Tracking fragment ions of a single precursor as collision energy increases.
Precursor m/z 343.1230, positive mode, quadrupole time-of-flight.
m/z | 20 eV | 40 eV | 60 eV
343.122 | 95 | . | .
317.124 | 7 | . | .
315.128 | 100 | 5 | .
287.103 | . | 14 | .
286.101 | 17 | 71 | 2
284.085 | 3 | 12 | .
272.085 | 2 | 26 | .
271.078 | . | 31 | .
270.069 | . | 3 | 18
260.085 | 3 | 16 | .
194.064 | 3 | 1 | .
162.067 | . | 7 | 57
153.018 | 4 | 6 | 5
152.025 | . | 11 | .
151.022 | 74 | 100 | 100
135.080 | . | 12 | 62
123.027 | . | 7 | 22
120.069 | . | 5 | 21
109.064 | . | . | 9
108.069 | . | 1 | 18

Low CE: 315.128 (C16H19N4OS+) most intense. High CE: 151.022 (C8H7OS+) most intense.
Q: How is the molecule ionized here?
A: [M+H]+
Q: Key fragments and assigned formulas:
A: 315.128 C16H19N4OS+, 286.101 C15H16N3OS+, 284.085 C15H14N3OS+, 272.085 C14H14N3OS+, 270.069 C14H12N3OS+, 260.085 C13H14N3OS+, 162.067 C8H8N3O+, 151.022 C8H7OS+
Q: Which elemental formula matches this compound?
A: C17H18N4O2S
Q: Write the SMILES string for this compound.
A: CSc1ccccc1C(=O)Nc1ccc(N2CCNC(=O)C2)nc1
